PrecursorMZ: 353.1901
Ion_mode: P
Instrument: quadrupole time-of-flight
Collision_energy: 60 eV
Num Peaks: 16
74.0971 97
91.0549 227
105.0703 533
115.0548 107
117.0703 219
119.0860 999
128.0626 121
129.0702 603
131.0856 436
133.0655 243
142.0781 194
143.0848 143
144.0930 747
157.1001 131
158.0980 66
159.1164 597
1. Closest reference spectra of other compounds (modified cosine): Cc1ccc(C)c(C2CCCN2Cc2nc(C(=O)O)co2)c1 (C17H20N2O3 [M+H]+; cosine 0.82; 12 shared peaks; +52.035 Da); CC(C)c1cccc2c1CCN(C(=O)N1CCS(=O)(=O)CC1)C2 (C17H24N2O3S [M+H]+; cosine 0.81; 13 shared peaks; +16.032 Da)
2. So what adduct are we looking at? [M+H]+
3. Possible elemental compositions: C26H24O (+0.3 ppm), C18H28N2O3S (+2.2 ppm), C16H33O4PS (-2.5 ppm), C21H24F4 (+4.0 ppm); 46 CHNOPSFCl formulas within 10 ppm
4. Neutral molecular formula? C18H28N2O3S
5. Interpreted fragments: 159.1164 C12H15+, 144.0930 C11H12+, 129.0702 C10H9+, 119.0860 C9H11+, 105.0703 C8H9+
6. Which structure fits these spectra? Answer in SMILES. CCN(CC)S(=O)(=O)CC(=O)N1CCC(c2ccc(C)cc2C)C1
7. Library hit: 2-[3-(2,4-dimethylphenyl)pyrrolidin-1-yl]-N,N-diethyl-2-oxoethane-1-sulfonamide
